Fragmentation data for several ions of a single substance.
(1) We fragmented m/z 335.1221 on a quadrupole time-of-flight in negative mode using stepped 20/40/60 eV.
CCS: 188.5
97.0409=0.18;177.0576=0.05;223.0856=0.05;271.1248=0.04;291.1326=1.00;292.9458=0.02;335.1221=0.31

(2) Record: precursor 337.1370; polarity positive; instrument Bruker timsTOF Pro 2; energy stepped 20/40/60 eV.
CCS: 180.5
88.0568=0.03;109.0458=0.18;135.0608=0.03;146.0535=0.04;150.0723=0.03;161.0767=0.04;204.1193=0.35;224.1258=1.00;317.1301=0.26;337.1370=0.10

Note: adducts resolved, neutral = 336.1294 from 335.1221 as [M-H]-; 336.1297 from 337.1370 as [M+H]+.
FORMULA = C17H18F2N2O3
FRAGMENTS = from the [M-H]- precursor, 291.1326 C16H17F2N2O-, 271.1248 C16H16FN2O-, 97.0409 C4H5N2O-
SMILES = O=C(O)c1coc(CN2CCC(C(F)c3ccccc3F)CC2)n1
NAME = 2-({4-[fluoro(2-fluorophenyl)methyl]piperidin-1-yl}methyl)-1,3-oxazole-4-carboxylic acid
